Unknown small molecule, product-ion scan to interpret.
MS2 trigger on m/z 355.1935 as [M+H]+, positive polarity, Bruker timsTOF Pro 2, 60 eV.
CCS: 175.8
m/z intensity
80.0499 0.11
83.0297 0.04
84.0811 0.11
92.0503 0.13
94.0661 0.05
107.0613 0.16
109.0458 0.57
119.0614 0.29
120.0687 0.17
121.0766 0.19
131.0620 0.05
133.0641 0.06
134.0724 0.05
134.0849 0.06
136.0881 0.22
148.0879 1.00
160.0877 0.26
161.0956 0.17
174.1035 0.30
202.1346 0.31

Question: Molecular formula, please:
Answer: C20H23FN4O
Question: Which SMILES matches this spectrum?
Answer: c1ccc(F)c(CC(=O)NCC2CCCN2c2ncnc3c2CCC3)c1
